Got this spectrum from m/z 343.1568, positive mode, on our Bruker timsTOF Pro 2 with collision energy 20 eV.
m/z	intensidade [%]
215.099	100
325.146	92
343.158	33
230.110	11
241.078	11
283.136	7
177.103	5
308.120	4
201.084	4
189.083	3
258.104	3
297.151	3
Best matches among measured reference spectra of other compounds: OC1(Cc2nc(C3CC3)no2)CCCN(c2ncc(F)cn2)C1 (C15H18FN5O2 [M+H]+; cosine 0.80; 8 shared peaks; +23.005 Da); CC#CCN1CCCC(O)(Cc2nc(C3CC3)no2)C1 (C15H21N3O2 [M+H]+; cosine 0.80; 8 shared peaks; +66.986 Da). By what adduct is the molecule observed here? [M+H]+. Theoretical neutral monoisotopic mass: 342.1492. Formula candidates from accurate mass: C12H27ClN4O3S (+0.8 ppm), C18H19FN4O2 (+0.9 ppm), C18H27FOS2 (+2.3 ppm); 53 CHNOPSFCl formulas within 10 ppm. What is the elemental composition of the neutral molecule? C18H19FN4O2. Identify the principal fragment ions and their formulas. 325.146 C18H18FN4O+, 308.120 C18H15FN3O+, 283.136 C16H16FN4+, 230.110 C13H13FN3+, 215.099 C13H12FN2+. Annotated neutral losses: H2O (water) to 325.146. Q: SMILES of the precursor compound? N#Cc1c(F)cccc1N1CCCC(O)(Cc2nc(C3CC3)no2)C1. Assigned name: 2-{3-[(3-cyclopropyl-1,2,4-oxadiazol-5-yl)methyl]-3-hydroxypiperidin-1-yl}-6-fluorobenzonitrile.
